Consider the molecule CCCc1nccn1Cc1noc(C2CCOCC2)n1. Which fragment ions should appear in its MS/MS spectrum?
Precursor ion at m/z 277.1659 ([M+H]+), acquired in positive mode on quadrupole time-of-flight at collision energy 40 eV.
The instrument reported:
Strong [30-100%]: [277.1668 [C14H21N4O2+], 150.1035, 166.0986]
Medium [5-30%]: [109.0770 [C6H9N2+], 163.0621 [C7H7N4O+], 111.0925 [C6H11N2+], 123.0926 [C7H11N2+], 108.0622, 107.0611 [C6H7N2+], 82.0533 [C4H6N2+], 81.0455 [C4H5N2+], 96.0687 [C5H8N2+]]
CCS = 170.0
